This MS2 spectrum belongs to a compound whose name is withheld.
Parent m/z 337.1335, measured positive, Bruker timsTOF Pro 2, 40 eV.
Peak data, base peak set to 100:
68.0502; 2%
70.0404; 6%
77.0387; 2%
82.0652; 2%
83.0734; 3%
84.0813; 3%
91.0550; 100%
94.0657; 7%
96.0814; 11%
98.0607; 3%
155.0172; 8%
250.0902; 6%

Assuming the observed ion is [M+H]+, M is 337.1335 - 1.0073 = 336.1262 Da.
Accurate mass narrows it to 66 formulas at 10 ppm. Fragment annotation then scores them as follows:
C13H14F2N8O +1.1 ppm, 100%
C15H20N4O3S +1.8 ppm, 100%
C11H20N4O8 -5.6 ppm, 100%
Fragments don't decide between C15H20N4O3S and C11H20N4O8 here. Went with C15H20N4O3S (+1.8 ppm, RDBE 8).
Here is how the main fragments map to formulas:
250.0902 C13H16NO2S+, loss of C2H5N3O
155.0172 C7H7O2S+, loss of C8H14N4O
96.0814 C6H10N+, loss of C9H11N3O3S
94.0657 C6H8N+, loss of C9H13N3O3S
91.0550 C7H7+, loss of C8H14N4O3S
70.0404 C2H4N3+, loss of C13H17NO3S
Fragmentation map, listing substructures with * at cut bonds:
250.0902 *CC1(*)CCCN(S(=O)(=O)c2ccccc2C)C1
155.0172 *S(=O)(=O)c1ccccc1C
91.0550 *c1ccccc1C
70.0404 *n1ccnn1
What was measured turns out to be Cc1ccccc1S(=O)(=O)N1CCCC(O)(Cn2ccnn2)C1, i.e. C15H20N4O3S.
